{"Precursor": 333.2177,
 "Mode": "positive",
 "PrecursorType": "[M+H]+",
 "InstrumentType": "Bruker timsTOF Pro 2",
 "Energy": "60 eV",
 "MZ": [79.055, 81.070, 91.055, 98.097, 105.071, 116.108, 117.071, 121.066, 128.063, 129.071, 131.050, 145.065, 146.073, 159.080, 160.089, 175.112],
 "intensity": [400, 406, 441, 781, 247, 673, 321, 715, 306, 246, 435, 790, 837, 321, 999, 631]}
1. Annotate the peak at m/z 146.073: C10H10O+
2. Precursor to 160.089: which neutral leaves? C8H17N2O2
3. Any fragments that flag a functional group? 91.055 = benzyl/tropylium
4. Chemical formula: C19H28N2O3
5. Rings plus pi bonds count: 7
6. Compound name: 3-(hydroxymethyl)-N-[(6-methoxy-1,2,3,4-tetrahydronaphthalen-1-yl)methyl]piperidine-1-carboxamide
7. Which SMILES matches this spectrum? C(=O)(NCC1CCCc2cc(OC)ccc21)N1CCCC(CO)C1
